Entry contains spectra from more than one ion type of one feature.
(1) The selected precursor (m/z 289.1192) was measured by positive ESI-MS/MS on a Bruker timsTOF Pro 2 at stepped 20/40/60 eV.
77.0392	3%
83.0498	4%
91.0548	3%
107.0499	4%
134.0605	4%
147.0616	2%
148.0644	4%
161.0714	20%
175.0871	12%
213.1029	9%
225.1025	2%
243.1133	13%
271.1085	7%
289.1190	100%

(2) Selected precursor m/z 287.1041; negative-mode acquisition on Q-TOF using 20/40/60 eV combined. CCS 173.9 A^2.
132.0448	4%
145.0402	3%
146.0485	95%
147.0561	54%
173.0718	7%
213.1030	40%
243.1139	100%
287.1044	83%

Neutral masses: 288.1119 from 289.1192 as [M+H]+; 288.1114 from 287.1041 as [M-H]-.
1. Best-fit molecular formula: C15H16N2O4
2. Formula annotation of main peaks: from the [M-H]- precursor, 243.1139 C14H15N2O2-, 213.1030 C13H13N2O-, 173.0718 C10H9N2O-, 147.0561 C8H7N2O-, 146.0485 C8H6N2O-
3. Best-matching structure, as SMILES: C12(C(=O)O)COCC1CN(c1nc3cccc(C)c3o1)C2
4. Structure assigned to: rac-(3aR,6aR)-5-(7-methyl-1,3-benzoxazol-2-yl)-hexahydro-1H-furo[3,4-c]pyrrole-3a-carboxylic acid
